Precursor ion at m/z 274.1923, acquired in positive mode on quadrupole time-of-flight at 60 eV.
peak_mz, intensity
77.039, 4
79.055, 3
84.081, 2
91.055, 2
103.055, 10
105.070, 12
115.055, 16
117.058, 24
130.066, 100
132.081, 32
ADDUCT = [M+H]+
FORMULA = C16H23N3O
SMILES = CNCC1CCN(C(=O)C2Cc3ccccc3CN2)C1
